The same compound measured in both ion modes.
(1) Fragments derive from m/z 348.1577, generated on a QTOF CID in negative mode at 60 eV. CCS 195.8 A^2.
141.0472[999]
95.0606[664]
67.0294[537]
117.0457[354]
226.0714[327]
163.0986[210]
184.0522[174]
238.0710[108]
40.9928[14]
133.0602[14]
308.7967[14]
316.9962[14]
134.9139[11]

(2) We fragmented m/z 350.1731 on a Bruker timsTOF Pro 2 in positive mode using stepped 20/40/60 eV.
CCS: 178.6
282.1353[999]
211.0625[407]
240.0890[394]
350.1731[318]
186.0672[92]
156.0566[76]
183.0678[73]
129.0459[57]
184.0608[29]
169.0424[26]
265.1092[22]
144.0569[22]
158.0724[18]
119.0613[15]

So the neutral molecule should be 349.1650 from 348.1577 as [M-H]-, 349.1658 from 350.1731 as [M+H]+.
Q: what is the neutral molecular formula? C18H19N7O
Major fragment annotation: from the [M+H]+ precursor, 282.1353 C15H16N5O+, 240.0890 C12H10N5O+, 211.0625 C11H7N4O+, 183.0678 C10H7N4+
Identify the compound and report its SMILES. CC(CNc1nc2c(cnn2-c2ccccc2)c(=O)[nH]1)Cn1ccnc1
